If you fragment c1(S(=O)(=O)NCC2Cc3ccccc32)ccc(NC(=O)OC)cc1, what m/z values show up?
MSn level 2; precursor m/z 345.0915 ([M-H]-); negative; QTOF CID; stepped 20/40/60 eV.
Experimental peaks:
117.0220	16
118.0297	16
132.0813	3
133.0406	2
134.0245	4
149.0489	9
153.9967	4
165.0438	5
181.9915	15
197.0024	10
213.0096	3
222.0916	4
270.0598	17
302.0854	2
313.0656	100
345.0915	45
CCS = 184.4
